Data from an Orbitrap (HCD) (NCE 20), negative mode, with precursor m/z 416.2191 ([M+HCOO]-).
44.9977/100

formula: C21H29N3O3
smiles: Cc1nc2c(n1CCO)CCC(NC(=O)Cc1cccc(OC(C)C)c1)C2
